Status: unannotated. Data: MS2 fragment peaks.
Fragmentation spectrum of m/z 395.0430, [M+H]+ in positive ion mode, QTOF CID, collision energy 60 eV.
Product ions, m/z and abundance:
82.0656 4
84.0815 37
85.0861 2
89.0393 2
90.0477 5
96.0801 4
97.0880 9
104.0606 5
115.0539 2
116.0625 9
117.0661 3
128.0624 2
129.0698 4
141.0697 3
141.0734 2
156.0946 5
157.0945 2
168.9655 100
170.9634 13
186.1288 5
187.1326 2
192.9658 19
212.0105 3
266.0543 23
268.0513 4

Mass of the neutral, [M+H]+ basis: 395.0430 - 1.0073 = 394.0357 Da
Allowing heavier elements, C17H19BrN2O2S fits at +1.7 ppm (RDBE 9).
Observed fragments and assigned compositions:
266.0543 C13H17BrN+, loss of C4H3NO2S
192.9658 C9H6Br+, loss of C8H14N2O2S
186.1288 C13H16N+, loss of C4H4BrNO2S
168.9655 C7H6Br+, loss of C10H14N2O2S
156.0946 C12H12+, loss of C5H8BrN2O2S
116.0625 C9H8+, loss of C8H12BrN2O2S
97.0880 C6H11N+, loss of C11H9BrNO2S
90.0477 C7H6+, loss of C10H14BrN2O2S
84.0815 C5H10N+, loss of C12H10BrNO2S; tetrahydropyridinium (piperidine type)
Interpreted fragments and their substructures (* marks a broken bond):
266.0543 *CN1CCCCC1Cc1cccc(Br)c1
192.9658 *CC(*)Cc1cccc(Br)c1
186.1288 *CN1CCCCC1Cc1cccc(*)c1
168.9655 *Cc1cccc(Br)c1
With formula C17H19BrN2O2S, the structure that explains the spectrum is O=C(O)c1csc(CN2CCCCC2Cc2cccc(Br)c2)n1.
